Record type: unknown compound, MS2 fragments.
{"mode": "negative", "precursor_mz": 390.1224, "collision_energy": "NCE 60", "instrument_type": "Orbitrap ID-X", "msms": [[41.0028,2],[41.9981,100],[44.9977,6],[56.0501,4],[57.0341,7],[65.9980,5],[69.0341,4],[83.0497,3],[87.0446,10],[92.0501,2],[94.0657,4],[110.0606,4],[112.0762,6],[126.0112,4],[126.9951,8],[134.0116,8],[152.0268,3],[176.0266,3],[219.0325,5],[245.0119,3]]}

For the [M-H]- case the neutral comes to 390.1224 + 1.0073 = 391.1297 Da.
Mass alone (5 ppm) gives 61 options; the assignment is C19H22ClN3O4, error -0.5 ppm, RDBE 10.
Working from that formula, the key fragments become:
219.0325 C11H8ClN2O-, loss of C8H13NO3
126.9951 C6H4ClO-, loss of C13H17N3O3
112.0762 C6H10NO-, loss of C13H11ClN2O3
87.0446 C4H7O2-, loss of C15H14ClN3O2
65.9980 C3NO-, loss of C16H21ClN2O3
57.0341 C3H5O-, loss of C16H16ClN3O3
41.9981 CNO-, loss of C18H21ClN2O3; cyanate
Give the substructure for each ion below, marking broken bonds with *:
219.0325 *Nc1ccnc(Oc2ccccc2Cl)c1
126.9951 *Oc1ccccc1Cl
112.0762 *CC1(O)CCN(*)CC1
It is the C19H22ClN3O4 compound drawn as COCC1(O)CCN(C(=O)Nc2ccnc(Oc3ccccc3Cl)c2)CC1.
